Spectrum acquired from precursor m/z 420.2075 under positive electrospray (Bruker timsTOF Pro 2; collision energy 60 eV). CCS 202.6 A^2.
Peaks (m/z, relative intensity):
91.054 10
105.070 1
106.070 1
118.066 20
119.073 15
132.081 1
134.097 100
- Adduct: [M+H]+
- Precursor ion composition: C20H30N5O3S+
- What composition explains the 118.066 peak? C8H8N+
- Structurally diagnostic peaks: 91.054 = benzyl/tropylium
- What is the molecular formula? C20H29N5O3S
- What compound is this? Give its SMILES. Cc1cc(NC(=O)CN(C)Cc2ccccc2N(C)C)n(C2CCS(=O)(=O)C2)n1
